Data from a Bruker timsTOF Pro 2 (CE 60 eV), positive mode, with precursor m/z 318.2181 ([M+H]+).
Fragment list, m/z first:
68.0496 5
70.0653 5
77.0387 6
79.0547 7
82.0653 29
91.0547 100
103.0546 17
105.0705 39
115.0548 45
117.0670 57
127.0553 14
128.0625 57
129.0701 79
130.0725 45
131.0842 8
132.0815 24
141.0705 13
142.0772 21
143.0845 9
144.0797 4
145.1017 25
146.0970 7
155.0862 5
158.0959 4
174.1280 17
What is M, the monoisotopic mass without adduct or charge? 317.2103. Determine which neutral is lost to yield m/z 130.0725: C13H18N. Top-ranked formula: C18H27N3O2. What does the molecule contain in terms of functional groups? primary amine, urea, benzene ring, piperidine. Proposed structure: NCC1(c2ccccc2)CCN(C(=O)NCC2CCCO2)CC1.
